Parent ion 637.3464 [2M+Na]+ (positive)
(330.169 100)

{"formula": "C17H25NO4", "rdbe": "6", "instrument": "Bruker timsTOF Pro 2", "collision_energy": "60 eV", "ccs": "250.5"}
